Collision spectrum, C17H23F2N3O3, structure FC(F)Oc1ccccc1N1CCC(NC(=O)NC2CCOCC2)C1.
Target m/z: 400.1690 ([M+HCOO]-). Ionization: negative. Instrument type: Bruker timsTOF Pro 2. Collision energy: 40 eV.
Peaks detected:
Large (> 30 %): m/z 177.103
Medium (5–30 %): m/z 304.165
Small (≤ 5 %): m/z 187.088
